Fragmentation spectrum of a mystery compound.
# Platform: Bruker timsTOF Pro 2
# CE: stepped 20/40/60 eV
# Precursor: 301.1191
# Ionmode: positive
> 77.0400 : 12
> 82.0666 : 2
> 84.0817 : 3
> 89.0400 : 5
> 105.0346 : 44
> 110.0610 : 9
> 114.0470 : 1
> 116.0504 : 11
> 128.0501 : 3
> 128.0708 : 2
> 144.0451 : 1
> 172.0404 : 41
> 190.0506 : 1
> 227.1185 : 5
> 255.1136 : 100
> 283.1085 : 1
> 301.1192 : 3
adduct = [M+H]+
formula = C16H16N2O4
smiles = O=C(O)C1CCCCN1C(=O)c1cc(-c2ccccc2)on1
name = (2R)-1-(5-phenyl-1,2-oxazole-3-carbonyl)piperidine-2-carboxylic acid
